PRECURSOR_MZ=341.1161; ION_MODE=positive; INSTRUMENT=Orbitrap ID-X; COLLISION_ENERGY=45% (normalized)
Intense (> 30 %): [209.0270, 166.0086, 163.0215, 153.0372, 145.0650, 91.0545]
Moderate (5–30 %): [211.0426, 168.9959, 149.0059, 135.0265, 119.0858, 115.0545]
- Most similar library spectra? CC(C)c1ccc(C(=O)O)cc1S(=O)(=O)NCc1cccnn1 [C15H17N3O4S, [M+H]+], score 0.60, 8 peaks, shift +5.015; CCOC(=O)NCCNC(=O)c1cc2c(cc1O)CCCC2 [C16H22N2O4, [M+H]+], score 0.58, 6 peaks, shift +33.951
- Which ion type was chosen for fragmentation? [M+H]+
- Mass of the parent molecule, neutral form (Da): 340.1093
- Formulas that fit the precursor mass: C18H16F4O2 (+0.5 ppm), C15H20N2O5S (-1.4 ppm), C14H18FN4O3P (-3.6 ppm), C11H14ClFN10 (+3.8 ppm); 40 CHNOPSFCl formulas within 5 ppm
- Predicted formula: C15H20N2O5S
- Detected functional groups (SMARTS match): carboxylic acid, lactam, sulfonamide, benzene ring
- Canonical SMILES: C1CNC(=O)CCN1S(=O)(=O)c1cc(C(=O)O)ccc1C(C)C
